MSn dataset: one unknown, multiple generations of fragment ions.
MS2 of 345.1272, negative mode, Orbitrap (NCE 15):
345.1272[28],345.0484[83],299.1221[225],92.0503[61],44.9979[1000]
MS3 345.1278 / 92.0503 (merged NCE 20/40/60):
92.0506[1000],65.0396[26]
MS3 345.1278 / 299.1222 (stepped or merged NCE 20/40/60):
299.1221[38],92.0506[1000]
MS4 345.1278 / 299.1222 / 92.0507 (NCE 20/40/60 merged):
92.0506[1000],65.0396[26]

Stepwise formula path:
C18H21N2O3S-, minus C12H15NO3S gives C6H6N-
C18H21N2O3S-, minus CH2O2 gives C17H19N2OS-, minus C11H13NOS gives C6H6N-
{"adduct": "[M+HCOO]-", "formula": "C17H20N2OS", "smiles": "O=C(NCC1(c2cccs2)CCCC1)Nc1ccccc1"}
